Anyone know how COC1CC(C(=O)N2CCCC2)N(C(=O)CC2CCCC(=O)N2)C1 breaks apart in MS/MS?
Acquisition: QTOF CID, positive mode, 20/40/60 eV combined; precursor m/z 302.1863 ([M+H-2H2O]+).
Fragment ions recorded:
67.0543 [9] [C5H7+], 77.0384 [27] [C6H5+], 79.0539 [6] [C6H7+], 84.0808 [48] [C5H10N+], 91.0541 [13]
93.0695 [9], 96.0807 [6] [C6H10N+], 109.0762 [48] [C6H9N2+], 165.1029 [100] [C9H13N2O+], 182.1292 [16] [C9H16N3O+]
182.1325 [9], 302.1858 [22]
Ion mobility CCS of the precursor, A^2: 171.7
